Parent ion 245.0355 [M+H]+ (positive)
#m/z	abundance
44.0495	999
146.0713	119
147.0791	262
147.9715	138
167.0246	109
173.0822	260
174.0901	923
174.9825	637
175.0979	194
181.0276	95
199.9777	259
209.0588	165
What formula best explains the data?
C9H10Cl2N4
Main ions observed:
209.0588 C9H10ClN4+, 199.9777 C7H4Cl2N3+, 175.0979 C9H11N4+, 174.9825 C6H5Cl2N2+, 174.0901 C9H10N4+, 173.0822 C9H9N4+, 147.0791 C8H9N3+, 44.0495 C2H6N+
What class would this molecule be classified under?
Benzenoids > Benzene and substituted derivatives > Halobenzenes
Moieties:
aniline nitrogen, guanidine, benzene ring, aryl chloride
Compound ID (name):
apraclonidine
Q: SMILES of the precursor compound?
Nc1cc(Cl)c(NC2=NCCN2)c(Cl)c1
MS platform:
Orbitrap ID-X
Which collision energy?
NCE 60%
